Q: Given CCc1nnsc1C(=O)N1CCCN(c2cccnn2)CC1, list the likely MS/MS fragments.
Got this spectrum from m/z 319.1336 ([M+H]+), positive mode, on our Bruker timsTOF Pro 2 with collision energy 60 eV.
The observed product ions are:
79.030 <11> [C4H3N2+] 80.050 <8> [C5H6N+] 81.047 <15> 84.975 <100> 85.012 <8> 93.046 <5> [C5H5N2+] 94.054 <7> 95.061 <11> [C5H7N2+] 96.058 <15> 106.044 <22> 107.061 <14> [C6H7N2+] 108.057 <59> [C5H6N3+] 113.006 <51> 120.057 <27> [C6H6N3+] 122.072 <28> [C6H8N3+] 134.072 <56> [C7H8N3+] 136.088 <13> [C7H10N3+] 148.088 <13> [C8H10N3+] 162.103 <15> [C9H12N3+]
